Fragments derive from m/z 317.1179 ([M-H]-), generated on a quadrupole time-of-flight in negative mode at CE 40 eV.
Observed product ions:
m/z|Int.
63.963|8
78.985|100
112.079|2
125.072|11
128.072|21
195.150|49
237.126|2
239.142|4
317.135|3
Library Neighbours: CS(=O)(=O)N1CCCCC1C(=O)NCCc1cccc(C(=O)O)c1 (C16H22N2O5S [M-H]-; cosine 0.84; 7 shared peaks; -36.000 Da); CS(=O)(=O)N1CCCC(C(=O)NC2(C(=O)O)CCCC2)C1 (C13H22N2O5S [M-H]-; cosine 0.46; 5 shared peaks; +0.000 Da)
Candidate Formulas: C11H16F2N6O3 (-0.1 ppm), C13H22N2O5S (+0.7 ppm), C15H19N4O2P (+1.9 ppm), C9H16ClFN10 (+6.2 ppm), C13H25ClF2O2S (+6.3 ppm); 58 CHNOPSFCl formulas within 10 ppm
Formula: C13H22N2O5S
Fragments: 195.150 C11H19N2O-; 128.072 C6H10NO2-; 78.985 CH3O2S-
Smiles: CS(=O)(=O)N1CCCCC1C(=O)N1CCCC(C(=O)O)C1
Name: 1-(1-methanesulfonylpiperidine-2-carbonyl)piperidine-3-carboxylic acid
